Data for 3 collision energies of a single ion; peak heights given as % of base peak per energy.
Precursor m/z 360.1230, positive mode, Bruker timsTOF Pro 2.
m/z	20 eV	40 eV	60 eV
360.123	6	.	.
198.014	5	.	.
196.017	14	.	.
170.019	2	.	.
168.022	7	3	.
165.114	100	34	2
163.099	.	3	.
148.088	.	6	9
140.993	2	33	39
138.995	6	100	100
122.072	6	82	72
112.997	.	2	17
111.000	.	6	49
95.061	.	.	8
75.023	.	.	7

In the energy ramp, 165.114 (C8H13N4+) starts as the base peak and 138.995 (C7H4ClO+) ends as it.
adduct: [M+H]+
fragments: 196.017 C9H7ClNO2+, 165.114 C8H13N4+, 138.995 C7H4ClO+, 122.072 C6H8N3+, 111.000 C6H4Cl+
formula: C17H18ClN5O2
smiles: O=C(NCC(=O)N1CCN(c2ncccn2)CC1)c1ccccc1Cl
